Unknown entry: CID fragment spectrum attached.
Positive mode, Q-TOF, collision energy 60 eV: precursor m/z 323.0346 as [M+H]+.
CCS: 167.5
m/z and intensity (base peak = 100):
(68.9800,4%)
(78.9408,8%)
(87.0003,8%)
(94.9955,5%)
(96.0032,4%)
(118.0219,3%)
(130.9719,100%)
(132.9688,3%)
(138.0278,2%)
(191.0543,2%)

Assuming [M+H]+, what neutral mass results? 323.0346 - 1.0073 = 322.0273 Da.
formula_candidates=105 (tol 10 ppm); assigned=C11H10ClF3N4S; error=+2.0 ppm; rdbe=7
Observed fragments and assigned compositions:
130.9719 C5H4ClS+, loss of C6H7F3N4
94.9955 C5H3S+, loss of C6H8ClF3N4
Fragment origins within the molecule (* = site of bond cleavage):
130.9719 *Cc1cc(Cl)cs1
94.9955 *Cc1cc(*)cs1
Pretty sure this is 7-[(4-chlorothiophen-2-yl)methyl]-3-(trifluoromethyl)-5H,6H,7H,8H-[1,2,4]triazolo[4,3-a]pyrazine, C11H10ClF3N4S, SMILES FC(F)(F)c1nnc2n1CCN(Cc1cc(Cl)cs1)C2.
